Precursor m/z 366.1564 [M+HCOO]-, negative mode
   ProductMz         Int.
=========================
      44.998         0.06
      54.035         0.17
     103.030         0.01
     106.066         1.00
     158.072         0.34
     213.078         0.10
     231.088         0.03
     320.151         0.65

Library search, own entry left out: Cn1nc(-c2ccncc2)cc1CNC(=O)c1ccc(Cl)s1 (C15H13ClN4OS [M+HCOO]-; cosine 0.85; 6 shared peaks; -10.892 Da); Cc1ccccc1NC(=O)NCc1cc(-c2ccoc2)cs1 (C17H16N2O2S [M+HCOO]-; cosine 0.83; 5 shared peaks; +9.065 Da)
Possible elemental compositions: C10H23N7O3S (-0.3 ppm), C18H19N5O (-2.4 ppm), C12H24ClF4N3 (-4.0 ppm); 12 CHNOPSFCl formulas within 5 ppm
Candidate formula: C18H19N5O
Precursor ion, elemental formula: C19H20N5O3-
Can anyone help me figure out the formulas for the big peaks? 320.151 C18H18N5O-, 158.072 C9H8N3-, 106.066 C7H8N-
What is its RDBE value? 12
Identify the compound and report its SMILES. Cc1ccccc1NC(=O)NCc1cc(-c2ccncc2)nn1C
MS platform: Orbitrap ID-X, MSn scans merged into one pseudo-MS2
Energy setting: NCE 15/20/40/60 merged
